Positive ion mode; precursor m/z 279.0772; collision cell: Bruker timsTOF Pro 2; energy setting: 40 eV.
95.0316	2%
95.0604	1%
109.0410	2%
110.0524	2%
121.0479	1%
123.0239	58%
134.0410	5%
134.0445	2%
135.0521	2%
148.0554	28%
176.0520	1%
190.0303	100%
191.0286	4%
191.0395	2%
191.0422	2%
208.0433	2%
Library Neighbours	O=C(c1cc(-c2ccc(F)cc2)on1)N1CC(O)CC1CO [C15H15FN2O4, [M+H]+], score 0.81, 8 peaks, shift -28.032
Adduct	[M+H]+
Candidate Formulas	C13H11FN2O4 (-1.3 ppm), C13H17ClF2S (-3.0 ppm), C14H7FN6 (-6.1 ppm); 41 CHNOPSFCl formulas within 10 ppm
Formula	C13H11FN2O4
Rdbe	9
Smiles	c1cc(F)ccc1-c1cc(C(=O)NCCC(=O)O)no1
Name	3-{[5-(4-fluorophenyl)-1,2-oxazol-3-yl]formamido}propanoic acid
